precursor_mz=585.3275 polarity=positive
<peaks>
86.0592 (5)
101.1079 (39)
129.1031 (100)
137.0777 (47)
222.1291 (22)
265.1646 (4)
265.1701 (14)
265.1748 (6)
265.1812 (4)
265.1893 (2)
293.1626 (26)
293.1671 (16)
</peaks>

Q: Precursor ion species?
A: [2M+H]+
Q: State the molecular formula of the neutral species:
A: C16H21FN2O2
Q: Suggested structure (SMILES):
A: CCC(C(=O)N1CCCNC(=O)C1C)c1ccc(F)cc1
Q: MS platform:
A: Bruker timsTOF Pro 2
Q: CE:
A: 40 eV
Q: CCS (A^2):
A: 235.8
